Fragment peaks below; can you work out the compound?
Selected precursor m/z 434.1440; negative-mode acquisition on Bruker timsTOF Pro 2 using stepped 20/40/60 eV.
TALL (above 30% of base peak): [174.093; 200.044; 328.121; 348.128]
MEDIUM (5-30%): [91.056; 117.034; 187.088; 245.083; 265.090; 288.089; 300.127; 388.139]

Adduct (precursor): [M+HCOO]-
What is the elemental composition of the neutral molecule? C19H18F3N5O
Structure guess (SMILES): c1(C(NCc2nnc3ccc(C(F)(F)F)cn23)C(=O)NC2CC2)ccccc1
